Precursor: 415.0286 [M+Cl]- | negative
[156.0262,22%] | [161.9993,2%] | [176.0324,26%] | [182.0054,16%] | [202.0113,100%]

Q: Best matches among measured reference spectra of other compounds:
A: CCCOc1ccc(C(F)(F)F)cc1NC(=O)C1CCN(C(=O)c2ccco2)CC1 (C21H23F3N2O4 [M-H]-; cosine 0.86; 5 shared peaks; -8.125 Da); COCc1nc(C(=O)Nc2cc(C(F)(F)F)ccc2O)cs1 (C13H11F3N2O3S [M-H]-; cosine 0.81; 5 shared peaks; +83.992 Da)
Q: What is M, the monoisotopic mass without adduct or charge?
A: 380.0596
Q: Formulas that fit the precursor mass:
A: C11H9F5N8S (+0.2 ppm), C12H15Cl2F5N4 (-0.5 ppm), C21H11F3N2S (-0.8 ppm), C15H10F6N2O3 (-1.0 ppm), C12H17ClF4N2O3S (+2.0 ppm); 94 CHNOPSFCl formulas within 5 ppm
Q: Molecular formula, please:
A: C15H10F6N2O3
Q: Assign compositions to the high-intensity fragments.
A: 182.0054 C8H2F2NO2-, 176.0324 C7H5F3NO-, 156.0262 C7H4F2NO-
Q: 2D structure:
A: O=C(Nc1cc(C(F)(F)F)ccc1O)Nc1cc(C(F)(F)F)ccc1O
Q: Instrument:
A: Orbitrap ID-X
Q: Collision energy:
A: 60% (normalized)
